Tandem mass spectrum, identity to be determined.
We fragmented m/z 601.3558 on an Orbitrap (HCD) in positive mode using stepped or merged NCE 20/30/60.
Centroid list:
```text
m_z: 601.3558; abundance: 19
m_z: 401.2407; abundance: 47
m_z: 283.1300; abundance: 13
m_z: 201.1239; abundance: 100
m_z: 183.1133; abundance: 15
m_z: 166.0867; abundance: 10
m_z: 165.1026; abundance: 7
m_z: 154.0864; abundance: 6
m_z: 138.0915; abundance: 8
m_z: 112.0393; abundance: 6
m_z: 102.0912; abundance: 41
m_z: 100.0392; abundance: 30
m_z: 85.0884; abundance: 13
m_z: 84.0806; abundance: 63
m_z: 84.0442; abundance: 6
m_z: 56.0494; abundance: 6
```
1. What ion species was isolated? [M+H]+
2. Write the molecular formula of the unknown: C27H48N6O9
3. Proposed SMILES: C1CCCCNC(=O)CCC(=O)N(O)CCCCCNC(=O)CCC(=O)N(O)CCCCCNC(=O)CCC(=O)N1O
4. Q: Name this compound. Nocardamine
